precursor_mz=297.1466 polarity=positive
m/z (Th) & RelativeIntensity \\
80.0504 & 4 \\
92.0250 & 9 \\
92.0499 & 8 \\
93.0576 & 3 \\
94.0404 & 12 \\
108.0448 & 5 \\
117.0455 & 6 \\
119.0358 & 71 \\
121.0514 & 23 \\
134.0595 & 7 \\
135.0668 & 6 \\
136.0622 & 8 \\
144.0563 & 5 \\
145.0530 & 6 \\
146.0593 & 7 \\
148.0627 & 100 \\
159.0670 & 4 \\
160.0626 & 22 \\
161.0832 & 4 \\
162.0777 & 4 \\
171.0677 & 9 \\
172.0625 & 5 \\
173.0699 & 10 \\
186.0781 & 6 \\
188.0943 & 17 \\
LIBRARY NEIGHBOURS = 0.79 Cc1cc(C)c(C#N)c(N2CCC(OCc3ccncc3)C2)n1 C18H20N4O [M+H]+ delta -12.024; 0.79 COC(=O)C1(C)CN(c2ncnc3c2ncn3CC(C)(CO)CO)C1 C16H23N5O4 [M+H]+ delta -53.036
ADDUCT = [M+H]+
CANDIDATE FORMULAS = C12H25FN2OS2 (+0.3 ppm), C15H16N6O (+2.6 ppm), C10H22FN4O3P (-6.9 ppm), C17H25ClS (+9.4 ppm); 32 CHNOPSFCl formulas within 10 ppm
FORMULA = C15H16N6O
FRAGMENTS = 188.0943 C9H10N5+, 171.0677 C9H7N4+, 160.0626 C7H6N5+, 148.0627 C6H6N5+, 136.0622 C5H6N5+, 121.0514 C5H5N4+, 119.0358 C5H3N4+, 92.0499 C6H6N+
NAME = 6-{3-[(pyridin-4-yl)methoxy]pyrrolidin-1-yl}-7H-purine
SMILES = c1cc(COC2CCN(c3ncnc4nc[nH]c34)C2)ccn1
INSTRUMENT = Bruker timsTOF Pro 2
COLLISION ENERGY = 60 eV
CCS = 162.3
